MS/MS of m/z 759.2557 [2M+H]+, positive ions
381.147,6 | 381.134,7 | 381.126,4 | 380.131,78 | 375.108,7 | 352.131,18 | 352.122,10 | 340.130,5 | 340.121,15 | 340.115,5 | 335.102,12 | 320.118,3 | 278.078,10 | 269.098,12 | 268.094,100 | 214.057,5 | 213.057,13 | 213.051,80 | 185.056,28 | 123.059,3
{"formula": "C17H16F3N5O2", "groups": "amide; benzene ring; trifluoromethyl", "smiles": "NC(=O)c1cn(C2CN(C(=O)C3(c4cccc(C(F)(F)F)c4)CC3)C2)nn1", "instrument": "Bruker timsTOF Pro 2", "collision_energy": "40 eV", "ccs": "253.8"}
